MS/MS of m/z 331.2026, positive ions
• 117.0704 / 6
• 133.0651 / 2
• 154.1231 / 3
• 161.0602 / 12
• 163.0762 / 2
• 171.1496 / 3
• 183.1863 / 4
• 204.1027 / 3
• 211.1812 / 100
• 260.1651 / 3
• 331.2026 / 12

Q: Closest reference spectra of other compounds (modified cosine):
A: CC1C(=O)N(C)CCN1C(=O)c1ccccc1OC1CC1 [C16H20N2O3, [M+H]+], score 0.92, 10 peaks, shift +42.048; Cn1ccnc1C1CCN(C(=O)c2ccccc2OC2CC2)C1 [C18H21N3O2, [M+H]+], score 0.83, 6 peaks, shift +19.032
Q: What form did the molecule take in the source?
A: [M+H]+
Q: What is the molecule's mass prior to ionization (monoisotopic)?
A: 330.1943
Q: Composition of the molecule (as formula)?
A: C19H26N2O3
Q: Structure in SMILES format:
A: CC(C)CN1CCN(C(=O)c2ccccc2OC2CC2)C(C)C1=O
Q: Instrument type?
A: Bruker timsTOF Pro 2
Q: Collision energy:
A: 20 eV
Q: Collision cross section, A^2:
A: 182.0
